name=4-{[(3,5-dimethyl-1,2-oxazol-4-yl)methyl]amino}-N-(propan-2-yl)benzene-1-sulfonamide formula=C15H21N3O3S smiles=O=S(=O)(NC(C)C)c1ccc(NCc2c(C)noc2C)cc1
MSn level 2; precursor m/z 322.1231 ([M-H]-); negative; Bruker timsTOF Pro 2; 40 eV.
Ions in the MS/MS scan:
64.971,4 (HO2S-)
91.043,27 (C6H5N-)
92.051,72 (C6H6N-)
103.010,3 (C3H5NOS-)
105.997,45 (C2H4NO2S-)
107.037,61 (C6H5NO-)
121.020,65 (C3H7NO2S-)
155.005,100 (C6H5NO2S-)
213.070,54 (C9H13N2O2S-)
